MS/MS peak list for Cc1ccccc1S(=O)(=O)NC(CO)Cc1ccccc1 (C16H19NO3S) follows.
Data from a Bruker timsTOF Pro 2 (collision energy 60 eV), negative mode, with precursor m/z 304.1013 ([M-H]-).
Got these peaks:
Abundant (>30%): 78.9725 / 91.0548 / 170.0282
Less abundant (5-30%): 63.9619 / 79.9801 / 106.0659 / 107.0500 / 155.0170
